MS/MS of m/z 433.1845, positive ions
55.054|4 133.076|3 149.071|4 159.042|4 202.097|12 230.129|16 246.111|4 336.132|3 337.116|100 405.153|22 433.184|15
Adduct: [M+H]+
Formula: C22H23F3N4O2
Fragments: 405.153 C20H20F3N4O2+, 230.129 C13H16N3O+, 202.097 C11H12N3O+, 159.042 C8H6F3+, 149.071 C8H9N2O+, 133.076 C8H9N2+, 55.054 C4H7+
Groups: amide; benzene ring; trifluoromethyl
Smiles: Cc1cc(-c2nnc(C3CCC3)o2)c(C)n1CC(=O)NCc1ccccc1C(F)(F)F
Instrument: Orbitrap ID-X
Collision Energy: NCE 45%
